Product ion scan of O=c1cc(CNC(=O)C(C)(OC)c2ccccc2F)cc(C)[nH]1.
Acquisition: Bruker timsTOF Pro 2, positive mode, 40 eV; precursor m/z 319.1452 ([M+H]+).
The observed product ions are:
       m/e  Intensity annotation
--------------------------------
   121.045       1.00     C8H6F+
   137.071       0.36   C7H9N2O+
   122.057       0.25
   259.125       0.25 C15H16FN2O+
    94.066       0.22
   123.066       0.13    C7H9NO+
   101.039       0.11
   242.098       0.11
   119.061       0.07
   109.077       0.06
   287.119       0.05 C16H16FN2O2+
   110.061       0.04    C6H8NO+
   239.119       0.04
   214.104       0.03
   224.090       0.03
   120.045       0.02
    92.050       0.02
   149.040       0.02    C9H6FO+
    82.066       0.02     C5H8N+
   163.089       0.02
CCS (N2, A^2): 174.0
